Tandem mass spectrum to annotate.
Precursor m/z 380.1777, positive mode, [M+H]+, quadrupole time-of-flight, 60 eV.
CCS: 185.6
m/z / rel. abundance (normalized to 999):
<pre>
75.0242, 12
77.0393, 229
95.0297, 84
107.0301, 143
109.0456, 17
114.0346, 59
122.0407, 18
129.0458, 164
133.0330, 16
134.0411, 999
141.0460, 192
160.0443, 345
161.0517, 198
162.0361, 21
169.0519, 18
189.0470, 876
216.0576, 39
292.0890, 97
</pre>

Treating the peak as [M+H]+ leaves a neutral of 380.1777 - 1.0073 = 379.1704 Da.
formula_candidates=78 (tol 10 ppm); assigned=C22H22FN3O2; error=+2.2 ppm; rdbe=13
My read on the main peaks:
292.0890 C17H11FN3O+, loss of C5H12O
189.0470 C10H6FN2O+, loss of C12H17NO
161.0517 C9H6FN2+, loss of C13H17NO2
160.0443 C9H5FN2+, loss of C13H18NO2
95.0297 C6H4F+, loss of C16H19N3O2
Substructures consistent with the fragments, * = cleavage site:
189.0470 *c1nn(-c2ccc(F)cc2)ccc1=O
95.0297 *c1ccc(F)cc1
Conclusion: 1-(4-fluorophenyl)-N-(3-methylbutan-2-yl)-4-oxo-N-phenyl-1,4-dihydropyridazine-3-carboxamide, C22H22FN3O2, n1c(C(=O)N(c2ccccc2)C(C)C(C)C)c(=O)ccn1-c1ccc(F)cc1.
